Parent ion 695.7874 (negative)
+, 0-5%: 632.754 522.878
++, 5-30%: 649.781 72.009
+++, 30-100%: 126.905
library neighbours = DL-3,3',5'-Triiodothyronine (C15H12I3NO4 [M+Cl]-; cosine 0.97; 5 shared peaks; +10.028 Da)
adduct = [M+HCOO]-
formula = C15H12I3NO4
diagnostic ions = 126.905 = iodide
rdbe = 9
class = Carboxylic acids and derivatives / Amino acids, peptides, and analogues
np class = Amino acids and Peptides > Small peptides
name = liothyronine
smiles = NC(Cc1cc(I)c(Oc2ccc(O)c(I)c2)c(I)c1)C(=O)O
main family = Hominidae
instrument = Orbitrap ID-X
collision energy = 20% (normalized)
